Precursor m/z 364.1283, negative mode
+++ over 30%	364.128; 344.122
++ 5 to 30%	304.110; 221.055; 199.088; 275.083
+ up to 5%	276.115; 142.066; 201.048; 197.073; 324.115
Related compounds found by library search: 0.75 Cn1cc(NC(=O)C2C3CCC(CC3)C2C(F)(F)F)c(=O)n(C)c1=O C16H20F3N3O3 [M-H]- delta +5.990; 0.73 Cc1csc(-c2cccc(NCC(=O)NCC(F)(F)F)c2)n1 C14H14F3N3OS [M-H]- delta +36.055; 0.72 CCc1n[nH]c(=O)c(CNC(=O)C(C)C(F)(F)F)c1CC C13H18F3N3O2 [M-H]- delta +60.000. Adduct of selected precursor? [M-H]-. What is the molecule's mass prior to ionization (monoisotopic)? 365.1351. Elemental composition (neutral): C18H18F3N3O2. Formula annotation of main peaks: 344.122 C18H16F2N3O2-; 304.110 C18H14N3O2-; 221.055 C8H8F3N2O2-. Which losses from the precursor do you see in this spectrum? FH (hydrogen fluoride) to 344.122. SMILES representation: O=C(CNC(=O)C1CNCC1C(F)(F)F)Nc1cccc2ccccc12. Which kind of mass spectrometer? Bruker timsTOF Pro 2. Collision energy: 20 eV. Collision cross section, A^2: 184.6.
